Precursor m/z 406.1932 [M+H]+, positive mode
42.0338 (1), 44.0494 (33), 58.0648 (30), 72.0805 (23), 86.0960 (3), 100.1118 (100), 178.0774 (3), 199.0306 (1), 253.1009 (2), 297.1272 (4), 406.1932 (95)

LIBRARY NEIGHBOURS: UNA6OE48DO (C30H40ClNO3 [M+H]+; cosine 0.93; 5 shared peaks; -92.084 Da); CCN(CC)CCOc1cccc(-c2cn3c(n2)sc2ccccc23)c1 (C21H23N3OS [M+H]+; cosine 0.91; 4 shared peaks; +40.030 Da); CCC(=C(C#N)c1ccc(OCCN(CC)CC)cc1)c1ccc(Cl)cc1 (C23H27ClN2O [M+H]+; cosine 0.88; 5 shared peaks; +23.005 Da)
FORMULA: C26H28ClNO
CLASS: Phenylpropanoids and polyketides / Stilbenes
SMILES: CCN(CC)CCOc1ccc(C(=C(Cl)c2ccccc2)c2ccccc2)cc1
NAME: Enclomiphene
INSTRUMENT: Orbitrap ID-X, MSn scans merged into one pseudo-MS2
COLLISION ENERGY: NCE 20/30/40/45/60 merged
